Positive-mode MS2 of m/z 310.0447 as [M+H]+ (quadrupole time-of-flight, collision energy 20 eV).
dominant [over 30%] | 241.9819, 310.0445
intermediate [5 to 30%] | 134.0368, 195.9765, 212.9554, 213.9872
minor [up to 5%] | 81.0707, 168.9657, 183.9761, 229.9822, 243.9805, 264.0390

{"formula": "C14H16BrNO2", "smiles": "c1cccc(C(C(=O)O)N2CCC3CC3C2)c1Br"}
